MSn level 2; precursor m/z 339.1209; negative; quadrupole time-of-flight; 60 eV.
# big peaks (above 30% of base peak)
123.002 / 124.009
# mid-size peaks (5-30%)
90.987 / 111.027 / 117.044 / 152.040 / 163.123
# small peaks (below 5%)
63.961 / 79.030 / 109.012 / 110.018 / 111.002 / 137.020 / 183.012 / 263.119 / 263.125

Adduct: [M-H]-
Neutral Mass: 340.1279
Formula: C16H24N2O2S2
Smiles: O=S1(=O)CCC(c2csc(NCC3CC4CCC3CC4)n2)C1
Name: 3-{2-[({bicyclo[2.2.2]octan-2-yl}methyl)amino]-1,3-thiazol-4-yl}-1lambda6-thiolane-1,1-dione
